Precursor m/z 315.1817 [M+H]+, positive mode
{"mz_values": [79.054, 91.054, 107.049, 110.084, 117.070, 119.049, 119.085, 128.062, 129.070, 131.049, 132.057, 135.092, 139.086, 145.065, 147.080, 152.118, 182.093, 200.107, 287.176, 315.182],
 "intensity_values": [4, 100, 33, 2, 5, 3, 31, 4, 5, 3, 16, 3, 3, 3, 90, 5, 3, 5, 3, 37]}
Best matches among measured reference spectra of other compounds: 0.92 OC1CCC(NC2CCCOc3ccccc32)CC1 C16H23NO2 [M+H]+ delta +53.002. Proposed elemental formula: C17H22N4O2. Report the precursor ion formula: C17H23N4O2+. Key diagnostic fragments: 91.054 = benzyl/tropylium. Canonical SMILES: c1ccc(OC2CC2)c(Cn2cc(CN3CCOCC3)nn2)c1. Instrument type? Orbitrap ID-X. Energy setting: NCE 20/30/60 merged.
